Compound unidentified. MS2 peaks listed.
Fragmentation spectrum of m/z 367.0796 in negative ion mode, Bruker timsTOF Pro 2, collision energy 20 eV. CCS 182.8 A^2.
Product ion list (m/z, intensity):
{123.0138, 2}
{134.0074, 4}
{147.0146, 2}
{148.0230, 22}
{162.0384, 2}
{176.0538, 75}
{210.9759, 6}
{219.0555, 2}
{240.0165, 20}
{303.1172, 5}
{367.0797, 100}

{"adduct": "[M-H]-", "formula": "C16H20N2O4S2", "smiles": "CC(C(=O)NCC1CCCO1)S(=O)(=O)Cc1nc2ccccc2s1"}
